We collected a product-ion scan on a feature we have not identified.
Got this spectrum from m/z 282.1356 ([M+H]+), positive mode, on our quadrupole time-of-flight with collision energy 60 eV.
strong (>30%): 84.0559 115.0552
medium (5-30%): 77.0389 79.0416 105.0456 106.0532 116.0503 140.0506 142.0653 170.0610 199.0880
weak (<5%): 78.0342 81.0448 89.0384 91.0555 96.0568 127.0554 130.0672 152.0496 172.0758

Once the [M+H]+ adduct is accounted for, M = 282.1356 - 1.0073 = 281.1283 Da.
Of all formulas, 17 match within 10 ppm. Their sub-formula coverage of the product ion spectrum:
C7H17ClFN9 +1.3 ppm, 79%
C12H16FN5O2 -1.7 ppm, 78%
C15H15N5O +2.4 ppm, 90%
C13H20N3O2P -3.5 ppm, 73%
C12H19N5OS -9.6 ppm, 74%
C15H15N5O was retained as the molecular formula: +2.4 ppm, RDBE 11, best fragment agreement.
Identify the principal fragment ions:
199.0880 C12H11N2O+, loss of C3H5N3
170.0610 C11H8NO+, loss of C4H8N4
140.0506 C10H6N+, loss of C5H10N4O
84.0559 C3H6N3+, loss of C12H10N2O
79.0416 C5H5N+, loss of C10H11N4O
Best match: Cn1nncc1CNc1ccc(Oc2ccccc2)cn1 [C15H15N5O]
